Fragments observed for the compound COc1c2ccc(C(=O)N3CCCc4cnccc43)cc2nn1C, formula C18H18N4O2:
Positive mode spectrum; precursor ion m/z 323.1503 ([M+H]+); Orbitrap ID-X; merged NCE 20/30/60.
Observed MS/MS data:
323.1501 100
189.0658 80
308.1268 42
174.0422 35
146.0472 26
161.0707 20
120.0441 10
179.0814 9
104.0492 6
131.0601 4
135.0915 3
